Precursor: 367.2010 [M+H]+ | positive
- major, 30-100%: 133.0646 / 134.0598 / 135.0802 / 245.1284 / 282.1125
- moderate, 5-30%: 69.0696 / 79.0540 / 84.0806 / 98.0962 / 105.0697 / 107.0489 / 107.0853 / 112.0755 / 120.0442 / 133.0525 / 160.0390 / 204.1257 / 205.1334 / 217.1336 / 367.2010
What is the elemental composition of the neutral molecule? C22H26N2O3. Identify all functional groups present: amide, benzene ring, piperidine. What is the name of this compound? 2-(3-ethylphenoxy)-N-[3-(1-piperidinylcarbonyl)phenyl]acetamide. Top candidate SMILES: CCc1cccc(OCC(=O)Nc2cccc(C(=O)N3CCCCC3)c2)c1. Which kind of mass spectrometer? Orbitrap ID-X. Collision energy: NCE 45%.
